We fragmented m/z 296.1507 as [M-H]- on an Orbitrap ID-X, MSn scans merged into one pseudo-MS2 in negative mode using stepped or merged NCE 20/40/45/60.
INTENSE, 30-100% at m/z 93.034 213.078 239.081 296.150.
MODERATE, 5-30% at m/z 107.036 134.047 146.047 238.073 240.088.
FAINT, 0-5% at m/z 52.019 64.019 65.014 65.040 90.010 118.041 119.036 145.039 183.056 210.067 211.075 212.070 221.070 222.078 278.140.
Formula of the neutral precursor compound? C16H19N5O. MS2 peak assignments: 239.081 C12H9N5O-, 134.047 C5H4N5-, 93.034 C6H5O-. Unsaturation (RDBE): 10. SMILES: CC(C)(C)n1nc(Cc2ccccc2O)c2c(N)ncnc21. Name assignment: 2OH-BNPP1.
